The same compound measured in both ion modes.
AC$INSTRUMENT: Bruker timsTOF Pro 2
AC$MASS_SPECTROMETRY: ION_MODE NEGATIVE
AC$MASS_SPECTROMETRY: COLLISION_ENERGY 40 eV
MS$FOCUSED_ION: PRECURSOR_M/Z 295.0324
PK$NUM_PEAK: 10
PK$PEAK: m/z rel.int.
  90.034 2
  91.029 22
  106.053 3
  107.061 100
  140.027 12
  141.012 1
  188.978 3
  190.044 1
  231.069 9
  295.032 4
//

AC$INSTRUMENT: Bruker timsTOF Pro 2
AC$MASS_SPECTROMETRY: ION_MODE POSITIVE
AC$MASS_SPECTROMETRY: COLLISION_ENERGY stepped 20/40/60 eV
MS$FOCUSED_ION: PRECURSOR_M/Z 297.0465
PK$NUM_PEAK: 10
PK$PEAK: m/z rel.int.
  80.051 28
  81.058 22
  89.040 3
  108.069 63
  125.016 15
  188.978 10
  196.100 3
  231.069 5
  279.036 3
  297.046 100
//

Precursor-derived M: 296.0397 from 295.0324 as [M-H]-; 296.0392 from 297.0465 as [M+H]+.
1. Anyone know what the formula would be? C13H13ClN2O2S
2. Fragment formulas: from the [M-H]- precursor, 188.978 C7H6ClO2S-; 107.061 C6H7N2-; 106.053 C6H6N2-; 91.029 C5H3N2-
3. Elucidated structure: Cc1cccc(NS(=O)(=O)c2ccc(Cl)c(C)c2)n1
